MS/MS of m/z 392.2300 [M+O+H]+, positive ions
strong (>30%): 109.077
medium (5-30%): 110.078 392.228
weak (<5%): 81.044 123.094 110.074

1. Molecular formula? C19H29N5O3
2. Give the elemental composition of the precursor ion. C19H30N5O4+
3. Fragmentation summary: 109.077 C6H9N2+, 81.044 C4H5N2+
4. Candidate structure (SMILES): CCn1cc(CN2CCC(OC)(c3nc(C4CCOCC4)no3)CC2)cn1
5. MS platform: Bruker timsTOF Pro 2
6. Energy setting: 20 eV
7. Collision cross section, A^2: 204.2
